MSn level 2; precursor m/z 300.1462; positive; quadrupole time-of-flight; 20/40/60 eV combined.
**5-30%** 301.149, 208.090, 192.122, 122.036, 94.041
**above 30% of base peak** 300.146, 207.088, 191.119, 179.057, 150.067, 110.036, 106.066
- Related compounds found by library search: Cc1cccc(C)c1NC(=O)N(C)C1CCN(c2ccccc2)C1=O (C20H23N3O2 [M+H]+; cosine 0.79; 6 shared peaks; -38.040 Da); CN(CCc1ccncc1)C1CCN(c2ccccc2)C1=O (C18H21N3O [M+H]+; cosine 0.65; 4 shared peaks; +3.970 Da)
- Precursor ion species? [M+H]+
- Give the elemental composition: C15H17N5O2
- Major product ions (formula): 207.088 C9H11N4O2+, 179.057 C7H7N4O2+, 110.036 C4H4N3O+
- Functional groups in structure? lactam; urea; benzene ring; pyrazole
- Molecular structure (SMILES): CN(C(=O)Nc1cn[nH]c1)C1CCN(c2ccccc2)C1=O
